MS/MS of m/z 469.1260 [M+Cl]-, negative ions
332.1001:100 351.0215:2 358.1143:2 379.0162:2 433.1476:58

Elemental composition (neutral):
C21H21F3N4O3
Identify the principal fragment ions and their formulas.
433.1476 C21H20F3N4O3-
So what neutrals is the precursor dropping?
ClH (hydrogen chloride) to 433.1476
Connectivity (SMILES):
Cc1nc2ccc(NCc3cccc(C(F)(F)F)c3)cc2n(CCNC(=O)CO)c1=O
MS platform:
Orbitrap ID-X
CE:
NCE 30
